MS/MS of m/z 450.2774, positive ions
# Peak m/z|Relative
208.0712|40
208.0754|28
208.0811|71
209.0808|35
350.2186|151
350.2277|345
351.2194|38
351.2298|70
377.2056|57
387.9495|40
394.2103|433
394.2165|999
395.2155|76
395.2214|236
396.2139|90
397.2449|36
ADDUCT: [M+H]+
CANDIDATE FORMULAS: C16H35N9O6 (-2.0 ppm), C24H39N3O3S (-2.4 ppm), C24H36FN3O4 (+2.5 ppm), C14H34F3N9O4 (+3.4 ppm), C13H36FN9O7 (-4.6 ppm); 71 CHNOPSFCl formulas within 10 ppm
FORMULA: C24H36FN3O4
SMILES: CC(C)(C)OC(=O)NCC1CCC(CNC(=O)c2ccc(N3CCOCC3)c(F)c2)CC1
INSTRUMENT: Bruker timsTOF Pro 2
COLLISION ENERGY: 20 eV
CCS: 212.4
